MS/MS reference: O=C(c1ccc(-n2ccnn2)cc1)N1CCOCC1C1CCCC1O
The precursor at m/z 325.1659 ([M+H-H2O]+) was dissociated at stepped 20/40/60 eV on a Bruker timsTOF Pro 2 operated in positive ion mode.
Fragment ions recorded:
Large (30-100%): 144.0452 [C9H6NO+]
Medium (5-30%): 116.0501 [C8H6N+], 325.1667 [C18H21N4O2+], 297.1618, 187.0864, 104.0257, 89.0392 [C7H5+], 75.0231 [C6H3+]
Small (0-5%): 147.0654, 83.0732 [C5H9N+], 147.0696 [C9H9NO+], 89.0361
CCS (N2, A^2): 179.3
